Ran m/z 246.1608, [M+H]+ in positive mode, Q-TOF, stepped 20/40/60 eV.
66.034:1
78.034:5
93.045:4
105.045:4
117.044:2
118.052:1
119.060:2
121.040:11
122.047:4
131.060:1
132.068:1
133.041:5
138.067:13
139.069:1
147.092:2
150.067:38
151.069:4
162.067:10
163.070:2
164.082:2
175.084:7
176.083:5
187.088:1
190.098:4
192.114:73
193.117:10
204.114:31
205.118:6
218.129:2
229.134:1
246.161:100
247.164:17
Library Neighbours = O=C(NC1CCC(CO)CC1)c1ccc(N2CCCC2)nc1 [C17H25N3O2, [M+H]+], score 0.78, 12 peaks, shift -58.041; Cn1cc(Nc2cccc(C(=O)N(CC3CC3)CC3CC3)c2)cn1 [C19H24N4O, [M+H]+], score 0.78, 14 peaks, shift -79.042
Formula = C14H19N3O
Groups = amide, pyridine
Smiles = NC(=O)c1ccnc(N(CC2CC2)CC2CC2)c1
